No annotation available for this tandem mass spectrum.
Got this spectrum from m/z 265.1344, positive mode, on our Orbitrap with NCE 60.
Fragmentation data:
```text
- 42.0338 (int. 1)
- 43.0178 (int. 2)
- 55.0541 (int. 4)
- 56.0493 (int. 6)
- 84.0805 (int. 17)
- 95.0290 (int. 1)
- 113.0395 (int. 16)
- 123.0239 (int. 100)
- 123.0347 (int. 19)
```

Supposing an [M+H]+ ion, M works out to 265.1344 - 1.0073 = 264.1271 Da.
At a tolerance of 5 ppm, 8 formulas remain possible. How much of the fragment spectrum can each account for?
C14H17FN2O2 -1.1 ppm, 100%
C9H18ClFN6 +2.2 ppm, 77%
C17H16N2O +3.3 ppm, 18%
C7H14F2N8O +4.8 ppm, 28%
The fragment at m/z 43.0178 argues against C9H18ClFN6, since only C14H17FN2O2 gives a fit, namely C2H3O+.
Preferred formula C14H17FN2O2 -- -1.1 ppm, RDBE 7, strongest fragment support.
Working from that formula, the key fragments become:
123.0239 C7H4FO+, loss of C7H14N2O
84.0805 C5H10N+, loss of C9H8FNO2; tetrahydropyridinium (piperidine type)
56.0493 C3H6N+, loss of C11H12FNO2
55.0541 C4H7+, loss of C10H11FN2O2
The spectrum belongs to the C14H17FN2O2 compound CC(=O)N1CCC(NC(=O)c2ccc(F)cc2)CC1.
